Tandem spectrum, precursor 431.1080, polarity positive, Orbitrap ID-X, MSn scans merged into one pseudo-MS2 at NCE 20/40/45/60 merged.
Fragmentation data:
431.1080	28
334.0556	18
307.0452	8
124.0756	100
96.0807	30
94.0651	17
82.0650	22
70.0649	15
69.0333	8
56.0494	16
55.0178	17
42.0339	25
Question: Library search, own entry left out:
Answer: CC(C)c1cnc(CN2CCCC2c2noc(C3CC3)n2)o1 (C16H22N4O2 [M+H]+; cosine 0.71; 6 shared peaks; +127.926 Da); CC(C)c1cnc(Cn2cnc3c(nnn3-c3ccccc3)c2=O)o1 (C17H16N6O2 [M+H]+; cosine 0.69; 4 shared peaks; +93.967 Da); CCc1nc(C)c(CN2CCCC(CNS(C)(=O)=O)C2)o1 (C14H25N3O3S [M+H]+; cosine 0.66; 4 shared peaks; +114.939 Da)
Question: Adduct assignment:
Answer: [M+H]+
Question: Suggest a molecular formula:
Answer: C21H17ClF2N4O2
Question: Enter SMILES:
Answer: C=CC(=O)N1CCN(c2ncnc3c(F)c(-c4c(O)cccc4F)c(Cl)cc23)CC1
